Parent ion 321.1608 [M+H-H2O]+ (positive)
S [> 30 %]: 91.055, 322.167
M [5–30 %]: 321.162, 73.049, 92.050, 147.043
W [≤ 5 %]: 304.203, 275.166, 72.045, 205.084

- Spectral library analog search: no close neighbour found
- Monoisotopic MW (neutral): 338.1630
- Which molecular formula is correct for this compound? C20H22N2O3
- Structure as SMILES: O=C(Nc1ccc2c(c1)CCC2)C(=O)N(CCO)Cc1ccccc1
- Instrument: Bruker timsTOF Pro 2
- CE: stepped 20/40/60 eV
- CCS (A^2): 179.7
